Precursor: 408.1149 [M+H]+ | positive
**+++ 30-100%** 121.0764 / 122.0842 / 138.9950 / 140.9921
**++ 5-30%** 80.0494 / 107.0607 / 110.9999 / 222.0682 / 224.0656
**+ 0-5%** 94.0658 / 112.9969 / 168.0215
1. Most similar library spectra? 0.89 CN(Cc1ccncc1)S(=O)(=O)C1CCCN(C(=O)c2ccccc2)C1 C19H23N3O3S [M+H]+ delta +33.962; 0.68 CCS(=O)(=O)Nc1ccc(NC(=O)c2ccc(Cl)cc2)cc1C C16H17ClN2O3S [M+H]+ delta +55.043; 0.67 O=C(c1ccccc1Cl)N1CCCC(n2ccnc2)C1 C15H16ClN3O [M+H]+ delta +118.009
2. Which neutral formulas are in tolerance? C11H22N9O2PS2 (+0.2 ppm), C15H25Cl2F2NO5 (-0.4 ppm), C19H22ClN3O3S (+1.4 ppm); 177 CHNOPSFCl formulas within 10 ppm
3. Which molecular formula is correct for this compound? C19H22ClN3O3S
4. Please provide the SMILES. CN(Cc1ccncc1)S(=O)(=O)C1CCCN(C(=O)c2cccc(Cl)c2)C1
5. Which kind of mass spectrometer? Bruker timsTOF Pro 2
6. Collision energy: 40 eV
7. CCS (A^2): 188.4
